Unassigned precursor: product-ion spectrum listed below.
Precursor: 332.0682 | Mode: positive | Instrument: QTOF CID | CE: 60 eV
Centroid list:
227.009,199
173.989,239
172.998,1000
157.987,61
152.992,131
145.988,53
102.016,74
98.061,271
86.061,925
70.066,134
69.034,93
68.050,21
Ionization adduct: [M+H]+. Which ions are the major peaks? 172.998 C6H3F2N2S+; 98.061 C5H8NO+; 86.061 C4H8NO+. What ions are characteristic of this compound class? 70.066 = pyrrolinium (proline/pyrrolidine immonium). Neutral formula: C13H12F3N3O2S. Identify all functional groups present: lactam, thiophene, trifluoromethyl. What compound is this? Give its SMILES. O=C1CCCN1CCc1nc(-c2cscc2C(F)(F)F)no1.
